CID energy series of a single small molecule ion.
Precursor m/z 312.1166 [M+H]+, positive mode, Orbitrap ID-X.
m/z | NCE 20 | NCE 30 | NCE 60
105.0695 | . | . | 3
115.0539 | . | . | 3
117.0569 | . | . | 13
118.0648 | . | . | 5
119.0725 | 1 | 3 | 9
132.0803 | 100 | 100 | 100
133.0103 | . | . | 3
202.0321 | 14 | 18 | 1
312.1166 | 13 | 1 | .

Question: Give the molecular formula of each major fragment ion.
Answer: 132.0803 C9H10N+, 117.0569 C8H7N+
Question: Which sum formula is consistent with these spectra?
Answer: C17H17N3OS
Question: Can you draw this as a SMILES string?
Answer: Cc1sc(NC(=O)CN2CCc3ccccc32)c(C#N)c1C
